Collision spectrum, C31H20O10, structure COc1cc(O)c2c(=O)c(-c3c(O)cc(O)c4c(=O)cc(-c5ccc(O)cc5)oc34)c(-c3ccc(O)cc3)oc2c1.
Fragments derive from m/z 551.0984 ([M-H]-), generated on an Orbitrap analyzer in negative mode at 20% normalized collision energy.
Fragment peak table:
<pre>
> 93.0341  332 = C6H5O-
> 165.0188  336
> 209.0807  51
> 385.0697  349 = C23H13O6-
> 431.0762  46 = C24H15O8-
> 457.0545  330 = C25H13O9-
> 551.0972  999 = C31H19O10-
</pre>
